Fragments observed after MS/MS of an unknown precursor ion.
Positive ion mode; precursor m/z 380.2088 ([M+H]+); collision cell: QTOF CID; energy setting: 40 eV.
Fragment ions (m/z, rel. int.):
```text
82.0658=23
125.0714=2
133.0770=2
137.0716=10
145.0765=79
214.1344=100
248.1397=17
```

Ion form [M+H]+; neutral M computed as 380.2088 - 1.0073 = 379.2015.
42 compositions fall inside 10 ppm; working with C21H25N5O2 (+1.8 ppm; RDBE 12).
Taking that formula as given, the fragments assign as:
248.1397 C13H18N3O2+, loss of C8H8N2
214.1344 C13H16N3+, loss of C8H10N2O2
145.0765 C9H9N2+, loss of C12H17N3O2
137.0716 C7H9N2O+, loss of C14H17N3O
82.0658 C5H8N+, loss of C16H18N4O2
Confirmed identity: N-{[4-({1-[(1-methyl-1H-1,3-benzodiazol-2-yl)methyl]pyrrolidin-3-yl}oxy)pyridin-2-yl]methyl}acetamide, C21H25N5O2, CC(=O)NCc1cc(OC2CCN(Cc3nc4ccccc4n3C)C2)ccn1
